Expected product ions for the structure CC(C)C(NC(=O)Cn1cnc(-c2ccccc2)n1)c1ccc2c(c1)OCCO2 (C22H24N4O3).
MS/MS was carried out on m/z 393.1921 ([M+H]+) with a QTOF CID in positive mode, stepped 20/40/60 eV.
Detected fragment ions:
77.039:25 91.055:26 104.050:38 121.065:30 123.045:31 136.052:46 137.060:35 146.072:218 149.060:912 163.076:86 191.107:476 203.094:96 393.194:999
CCS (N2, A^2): 207.3
